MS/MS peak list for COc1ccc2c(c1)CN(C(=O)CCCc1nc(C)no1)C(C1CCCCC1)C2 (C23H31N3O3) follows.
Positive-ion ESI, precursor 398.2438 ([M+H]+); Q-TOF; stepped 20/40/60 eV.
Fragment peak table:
m/z 398.245 = 100; 153.066 = 99; 147.081 = 39; 246.186 = 38; 132.057 = 13; 125.072 = 13; 135.081 = 11; 161.096 = 8; 150.092 = 7; 121.065 = 7; 91.055 = 7; 229.159 = 5; 112.112 = 5; 97.077 = 3; 146.073 = 3; 83.085 = 3; 123.080 = 3; 115.055 = 2; 83.024 = 2; 96.044 = 2
Ion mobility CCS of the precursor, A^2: 203.2
